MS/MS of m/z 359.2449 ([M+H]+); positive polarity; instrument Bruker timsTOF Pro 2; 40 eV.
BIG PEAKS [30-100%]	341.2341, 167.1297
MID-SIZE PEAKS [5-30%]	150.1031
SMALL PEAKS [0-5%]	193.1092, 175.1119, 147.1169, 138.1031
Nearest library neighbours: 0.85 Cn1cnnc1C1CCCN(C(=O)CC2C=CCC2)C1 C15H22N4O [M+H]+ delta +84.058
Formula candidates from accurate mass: C20H30N4O2 (+2.1 ppm), C10H31FN10OS (-3.0 ppm), C19H35ClN2O2 (-3.0 ppm); 24 CHNOPSFCl formulas within 10 ppm
Q: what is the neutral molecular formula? C20H30N4O2
Formula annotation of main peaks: 341.2341 C20H29N4O+; 193.1092 C9H13N4O+; 167.1297 C8H15N4+; 150.1031 C8H12N3+; 138.1031 C7H12N3+
Propose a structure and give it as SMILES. c12nnc(CNC(=O)CC34CC5CC(CC(O)(C5)C3)C4)n1CCCCC2
